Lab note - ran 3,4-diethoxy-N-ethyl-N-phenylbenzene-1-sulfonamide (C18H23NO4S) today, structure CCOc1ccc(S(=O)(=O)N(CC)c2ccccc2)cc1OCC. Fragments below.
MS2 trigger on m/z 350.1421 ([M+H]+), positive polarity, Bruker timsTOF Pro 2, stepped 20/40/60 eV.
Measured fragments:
m/z:
106.065,121.089,165.092,120.081,229.053,77.039,125.024,79.055,91.055,181.087,109.065
Int.:
100,67,15,10,9,4,3,3,3,3,3
ion:
C7H8N+,C8H11N+,C10H13O2+,C8H10N+,C10H13O4S+,C6H5+,-,C6H7+,C7H7+,-,C7H9O+
